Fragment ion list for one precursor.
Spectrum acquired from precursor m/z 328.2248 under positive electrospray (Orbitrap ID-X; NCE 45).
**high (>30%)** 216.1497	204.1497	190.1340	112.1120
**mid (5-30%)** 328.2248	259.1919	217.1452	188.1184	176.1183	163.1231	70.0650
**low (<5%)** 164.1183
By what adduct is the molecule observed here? [M+H]+. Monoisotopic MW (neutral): 327.2171. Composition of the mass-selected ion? C17H26N7+. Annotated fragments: 259.1919 C15H23N4+; 217.1452 C12H17N4+; 216.1497 C13H18N3+; 204.1497 C12H18N3+; 190.1340 C11H16N3+; 188.1184 C11H14N3+; 176.1183 C10H14N3+; 70.0650 C4H8N+. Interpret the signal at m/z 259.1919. C15H23N4+. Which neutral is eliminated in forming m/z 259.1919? C2H3N3. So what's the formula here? C17H25N7. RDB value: 9. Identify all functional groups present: tertiary amine; aniline nitrogen; piperazine; pyrimidine. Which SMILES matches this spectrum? Cc1nc(C2CC2)nc(N2CCN(CCn3ccnn3)CC2)c1C.
